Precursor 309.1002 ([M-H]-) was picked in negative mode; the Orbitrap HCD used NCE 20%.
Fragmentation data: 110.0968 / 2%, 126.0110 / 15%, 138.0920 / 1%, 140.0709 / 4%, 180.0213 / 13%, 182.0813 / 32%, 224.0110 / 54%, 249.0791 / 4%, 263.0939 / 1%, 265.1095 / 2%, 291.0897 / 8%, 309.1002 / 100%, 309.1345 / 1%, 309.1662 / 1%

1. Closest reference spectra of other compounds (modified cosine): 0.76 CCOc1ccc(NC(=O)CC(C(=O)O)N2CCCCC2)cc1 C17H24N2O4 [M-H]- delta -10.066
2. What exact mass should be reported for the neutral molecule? 310.1084
3. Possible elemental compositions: C10H20Cl2N6O (-0.3 ppm), C13H15FN4O4 (-0.8 ppm), C15H19ClN2O3 (-3.0 ppm); 22 CHNOPSFCl formulas within 5 ppm
4. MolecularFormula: C15H19ClN2O3
5. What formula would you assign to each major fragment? 291.0897 C15H16ClN2O2-; 249.0791 C13H14ClN2O-; 224.0110 C10H7ClNO3-; 182.0813 C9H12NO3-; 180.0213 C9H7ClNO-; 140.0709 C7H10NO2-; 126.0110 C6H5ClN-
6. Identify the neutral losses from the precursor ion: H2O (water) to 291.0897
7. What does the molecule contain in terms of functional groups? carboxylic acid; amide; secondary amine; benzene ring; aryl chloride
8. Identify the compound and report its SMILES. O=C(CC(NC1CCCC1)C(=O)O)Nc1cccc(Cl)c1
9. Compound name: 4-(3-chloroanilino)-2-(cyclopentylamino)-4-oxobutanoic acid
